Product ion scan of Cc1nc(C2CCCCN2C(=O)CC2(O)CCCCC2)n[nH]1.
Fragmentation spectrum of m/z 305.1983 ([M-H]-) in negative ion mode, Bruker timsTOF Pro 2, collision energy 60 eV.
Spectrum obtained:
strong (>30%): 95.049 [C6H7O-] 121.064 [C8H9O-] 148.087 [C8H10N3-] 165.115 [C8H13N4-]
medium (5-30%): 82.040 [C3H4N3-] 96.057 [C4H6N3-] 107.037 [C4H3N4-] 108.058 [C5H6N3-] 132.056 [C7H6N3-] 163.097
weak (<5%): 91.030 [C5H3N2-] 119.052 [C8H7O-] 134.072 [C7H8N3-] 135.069 [C6H7N4-] 146.070 [C8H8N3-]
Collision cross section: 175.9
